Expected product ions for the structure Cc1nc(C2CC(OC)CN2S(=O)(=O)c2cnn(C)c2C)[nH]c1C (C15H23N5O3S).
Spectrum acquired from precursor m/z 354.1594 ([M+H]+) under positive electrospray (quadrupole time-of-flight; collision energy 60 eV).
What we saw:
123.0922 100 C7H11N2+
147.0925 99 C9H11N2+
159.0230 83
135.0923 52 C8H11N2+
143.0279 38 C5H7N2OS+
151.0870 37 C8H11N2O+
95.0613 24 C5H7N2+
109.0768 21 C6H9N2+
111.0562 18
97.0768 18 C5H9N2+
110.0844 10 C6H10N2+
119.0611 8 C7H7N2+
CCS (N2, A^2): 180.1
